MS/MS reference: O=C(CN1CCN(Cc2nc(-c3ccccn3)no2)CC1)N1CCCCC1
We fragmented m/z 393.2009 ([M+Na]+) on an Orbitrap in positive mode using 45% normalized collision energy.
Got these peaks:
70.065 3
84.080 2
86.096 9
97.076 8
98.084 21
98.096 19
110.060 4
111.091 100
113.107 15
139.086 19
167.118 7
177.100 2
224.176 47
393.201 3
